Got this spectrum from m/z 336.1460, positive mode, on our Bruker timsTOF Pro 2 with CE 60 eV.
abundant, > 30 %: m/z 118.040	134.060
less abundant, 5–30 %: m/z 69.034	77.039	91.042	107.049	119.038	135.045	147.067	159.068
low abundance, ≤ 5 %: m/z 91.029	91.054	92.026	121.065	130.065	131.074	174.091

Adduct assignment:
[M+H]+
Neutral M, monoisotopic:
335.1382
Give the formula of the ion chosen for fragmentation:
C18H18N5O2+
Main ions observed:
174.091 C11H12NO+; 159.068 C8H7N4+; 147.067 C7H7N4+; 134.060 C8H8NO+; 131.074 C9H9N+; 118.040 C6H4N3+; 107.049 C7H7O+; 77.039 C6H5+
Annotate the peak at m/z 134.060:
C8H8NO+
What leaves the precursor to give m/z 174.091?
C7H6N4O
What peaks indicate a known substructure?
77.039 = phenyl
Anyone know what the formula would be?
C18H17N5O2
Sum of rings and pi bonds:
13
Which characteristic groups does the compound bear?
methoxy; aniline nitrogen; benzene ring; pyrimidine
What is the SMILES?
COc1ccc(-c2nc(CCNc3ncnc4[nH]ccc34)co2)cc1
